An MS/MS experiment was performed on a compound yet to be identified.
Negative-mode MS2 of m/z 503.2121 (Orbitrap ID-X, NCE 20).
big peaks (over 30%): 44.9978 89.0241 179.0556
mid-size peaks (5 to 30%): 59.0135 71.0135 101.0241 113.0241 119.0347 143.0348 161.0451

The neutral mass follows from [M+HCOO]- as 503.2121 - 44.9982 = 458.2139 Da.
91 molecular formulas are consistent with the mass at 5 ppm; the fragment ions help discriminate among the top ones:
C19H26N10O4 +0.1 ppm, 100%
C23H35FO6S +0.1 ppm, 100%
C22H34O10 -2.8 ppm, 100%
Equal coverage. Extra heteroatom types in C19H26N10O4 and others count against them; C22H34O10 stands (-2.8 ppm, RDBE 6).
Main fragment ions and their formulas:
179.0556 C6H11O6-, loss of C17H24O6
161.0451 C6H9O5-, loss of C17H26O7
119.0347 C4H7O4-, loss of C19H28O8
113.0241 C5H5O3-, loss of C18H30O9; hexuronic-acid or hexose ring fragment
101.0241 C4H5O3-, loss of C19H30O9
89.0241 C3H5O3-, loss of C20H30O9
71.0135 C3H3O2-, loss of C20H32O10
59.0135 C2H3O2-, loss of C21H32O10; acetate or sugar cross-ring ion
44.9978 CHO2-, loss of C22H34O10
Parts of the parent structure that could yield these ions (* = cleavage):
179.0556 *OC1OC(CO)C(O)C(O)C1O
161.0451 *C1OC(CO)C(O)C(O)C1O
119.0347 *OC(CO)C(O)C(*)O
101.0241 *C(O)C(O)C(*)CO
Correct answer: C=C(C(=O)OC)C1CCC2(C)C(OC3OC(CO)C(O)C(O)C3O)CC(=O)C(C)C2C1O with formula C22H34O10
Ontology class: Prenol lipids
